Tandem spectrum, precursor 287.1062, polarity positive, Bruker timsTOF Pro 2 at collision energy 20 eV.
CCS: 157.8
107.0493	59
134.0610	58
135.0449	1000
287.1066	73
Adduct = [M+H]+
Formula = C12H18N2O4S
Fragments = 135.0449 C8H7O2+, 134.0610 C8H8NO+, 107.0493 C7H7O+
Groups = carboxylic acid; sulfonamide; benzene ring
Smiles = CCN(CC)S(=O)(=O)NCc1ccc(C(=O)O)cc1
